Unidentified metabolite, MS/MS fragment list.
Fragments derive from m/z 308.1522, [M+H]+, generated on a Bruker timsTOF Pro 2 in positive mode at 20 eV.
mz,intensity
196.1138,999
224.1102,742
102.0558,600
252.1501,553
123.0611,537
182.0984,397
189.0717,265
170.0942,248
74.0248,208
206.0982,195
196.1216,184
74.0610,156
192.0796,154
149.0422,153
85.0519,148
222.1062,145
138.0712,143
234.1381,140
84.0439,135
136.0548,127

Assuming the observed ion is [M+H]+, M is 308.1522 - 1.0073 = 307.1449 Da.
Of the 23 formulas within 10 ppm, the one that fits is C14H18FN5O2 (+1.5 ppm, RDBE 8).
MS2 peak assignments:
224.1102 C12H15FNO2+, loss of C2H4N4
206.0982 C12H13FNO+, loss of C2H6N4O
196.1138 C11H15FNO+, loss of C3H4N4O
189.0717 C12H10FO+, loss of C2H9N5O
182.0984 C10H13FNO+, loss of C4H6N4O
123.0611 C8H8F+, loss of C6H11N5O2
102.0558 C4H8NO2+, loss of C10H11FN4
It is 3-(4-fluorophenyl)-N-(3-hydroxypropyl)-2-(5-methyl-1H-1,2,3,4-tetrazol-1-yl)propanamide, C14H18FN5O2; SMILES string Cc1nnnn1C(Cc1ccc(F)cc1)C(=O)NCCCO.
